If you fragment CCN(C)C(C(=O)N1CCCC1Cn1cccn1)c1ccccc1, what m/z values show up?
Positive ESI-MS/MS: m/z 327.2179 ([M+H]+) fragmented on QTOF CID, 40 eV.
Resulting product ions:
peaks <- data.frame(mz = c(120.0811, 148.1127, 172.1126),
  ab = c(7, 100, 6),
  ion = c("C8H10N+", "C10H14N+", "C12H14N+"))
CCS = 173.0
